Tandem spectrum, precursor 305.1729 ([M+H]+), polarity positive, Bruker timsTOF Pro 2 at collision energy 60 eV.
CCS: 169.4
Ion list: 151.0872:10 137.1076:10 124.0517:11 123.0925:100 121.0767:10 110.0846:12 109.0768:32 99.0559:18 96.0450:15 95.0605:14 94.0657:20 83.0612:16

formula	C14H20N6O2
smiles	Cc1c(C(=O)NC2CCCC2Oc2cnn(C)c2)nnn1C
